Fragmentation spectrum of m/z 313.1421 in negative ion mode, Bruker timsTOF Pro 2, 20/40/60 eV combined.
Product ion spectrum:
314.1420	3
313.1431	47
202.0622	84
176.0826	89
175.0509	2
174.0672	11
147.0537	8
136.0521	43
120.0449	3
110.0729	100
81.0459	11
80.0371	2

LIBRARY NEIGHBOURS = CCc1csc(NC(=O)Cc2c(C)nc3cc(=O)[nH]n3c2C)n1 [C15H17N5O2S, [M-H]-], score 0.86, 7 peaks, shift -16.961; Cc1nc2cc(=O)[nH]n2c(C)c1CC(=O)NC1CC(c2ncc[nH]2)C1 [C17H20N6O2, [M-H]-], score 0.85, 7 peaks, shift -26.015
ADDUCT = [M-H]-
CANDIDATE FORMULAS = C15H18N6O2 (+0.8 ppm), C9H23ClN6O4 (+7.8 ppm), C15H23FN2O2S (+9.4 ppm); 37 CHNOPSFCl formulas within 10 ppm
FORMULA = C15H18N6O2
FRAGMENTS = 202.0622 C10H8N3O2-; 176.0826 C9H10N3O-; 110.0729 C5H8N3-
SMILES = Cc1nc2cc(=O)[nH]n2c(C)c1CC(=O)NCCc1ncc[nH]1
